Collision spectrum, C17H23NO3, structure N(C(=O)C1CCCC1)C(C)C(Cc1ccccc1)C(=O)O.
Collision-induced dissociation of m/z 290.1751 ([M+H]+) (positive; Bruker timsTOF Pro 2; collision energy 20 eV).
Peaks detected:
big peaks, >30% at m/z 159.0808 [C11H11O+],176.1074 [C11H14NO+],272.1651 [C17H22NO2+],194.1181 [C11H16NO2+].
mid-size peaks, 5-30% at m/z 140.1075 [C8H14NO+],131.0861 [C10H11+],69.0707 [C5H9+],97.0655 [C6H9O+],290.1756 [C17H24NO3+],114.0920 [C6H12NO+].
